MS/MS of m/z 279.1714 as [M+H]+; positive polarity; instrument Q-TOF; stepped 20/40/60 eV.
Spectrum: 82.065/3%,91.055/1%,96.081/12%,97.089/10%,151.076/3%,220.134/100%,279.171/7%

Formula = C15H22N2O3
Smiles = COc1ccc(OCCN2CCCC2CC(N)=O)cc1
